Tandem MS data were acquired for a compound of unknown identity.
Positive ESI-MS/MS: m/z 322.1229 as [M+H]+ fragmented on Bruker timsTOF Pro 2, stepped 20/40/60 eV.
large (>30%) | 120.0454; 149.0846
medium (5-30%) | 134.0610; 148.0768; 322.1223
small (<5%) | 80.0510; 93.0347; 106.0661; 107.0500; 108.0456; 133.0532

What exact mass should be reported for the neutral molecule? 321.1147
Formula, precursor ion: C15H20N3O3S+
Note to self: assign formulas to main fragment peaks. 149.0846 C9H11NO+, 148.0768 C9H10NO+, 120.0454 C7H6NO+
Which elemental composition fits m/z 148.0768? C9H10NO+
Determine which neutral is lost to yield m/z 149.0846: C6H9N2O2S
Which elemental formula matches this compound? C15H19N3O3S
Ring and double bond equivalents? 8
Detected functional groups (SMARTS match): aniline nitrogen; sulfonamide; benzene ring; imidazole
Name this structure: 2-methyl-4-{[2-(propan-2-yl)-1H-imidazol-4-yl]sulfonyl}-3,4-dihydro-2H-1,4-benzoxazine
Enter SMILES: N1(S(=O)(=O)c2c[nH]c(C(C)C)n2)CC(C)Oc2ccccc21
